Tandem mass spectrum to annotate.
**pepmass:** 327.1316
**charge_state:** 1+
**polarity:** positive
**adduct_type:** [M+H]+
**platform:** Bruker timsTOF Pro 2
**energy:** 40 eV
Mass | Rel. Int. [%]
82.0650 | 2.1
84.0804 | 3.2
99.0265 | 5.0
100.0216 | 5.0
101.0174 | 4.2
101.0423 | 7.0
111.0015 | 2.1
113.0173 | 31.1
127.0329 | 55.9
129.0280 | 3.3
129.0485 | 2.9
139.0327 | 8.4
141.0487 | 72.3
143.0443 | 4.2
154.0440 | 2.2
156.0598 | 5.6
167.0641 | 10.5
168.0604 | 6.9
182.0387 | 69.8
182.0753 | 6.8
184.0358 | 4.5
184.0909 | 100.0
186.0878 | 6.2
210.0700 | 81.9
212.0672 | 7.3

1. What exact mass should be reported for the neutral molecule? 326.1235
2. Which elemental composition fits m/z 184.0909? C8H14N3S+
3. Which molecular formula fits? C14H22N4OS2
4. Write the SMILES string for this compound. O=C(NCC1CCSC1)N1CCCN(c2nccs2)CC1
5. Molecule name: 4-(1,3-thiazol-2-yl)-N-[(thiolan-3-yl)methyl]-1,4-diazepane-1-carboxamide
